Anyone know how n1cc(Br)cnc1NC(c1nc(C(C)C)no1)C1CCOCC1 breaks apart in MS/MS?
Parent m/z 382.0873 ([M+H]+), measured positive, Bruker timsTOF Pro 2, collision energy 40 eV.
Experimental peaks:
67.055 : 12 C5H7+
79.055 : 12 C6H7+
97.065 : 100 C6H9O+
173.966 : 33 C4H5BrN3+
185.966 : 14 C5H5BrN3+
223.983 : 9 C8H7BrN3+
252.013 : 12 C10H11BrN3+
270.024 : 40 C10H13BrN3O+
Ion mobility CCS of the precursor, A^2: 183.1
